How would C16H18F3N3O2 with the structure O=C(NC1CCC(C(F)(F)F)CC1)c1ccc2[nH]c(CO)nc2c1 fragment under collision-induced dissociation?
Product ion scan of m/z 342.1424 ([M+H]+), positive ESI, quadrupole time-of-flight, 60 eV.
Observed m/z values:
# 30-100%
130.053,131.060,158.048,174.066
# 5-30%
77.040,103.042,104.050,129.045,146.072,147.056,157.040,159.055
